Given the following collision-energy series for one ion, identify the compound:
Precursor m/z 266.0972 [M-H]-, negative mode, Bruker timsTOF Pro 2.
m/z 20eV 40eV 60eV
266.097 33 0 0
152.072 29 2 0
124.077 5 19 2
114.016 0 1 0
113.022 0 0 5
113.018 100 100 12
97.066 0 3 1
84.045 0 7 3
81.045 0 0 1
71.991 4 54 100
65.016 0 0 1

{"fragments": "152.072 C8H10NO2-; 124.077 C7H10NO-; 113.018 C4H5N2S-", "formula": "C12H17N3O2S", "smiles": "Cc1cc(NC(=O)CCCNC(=O)C2CC2)sn1"}
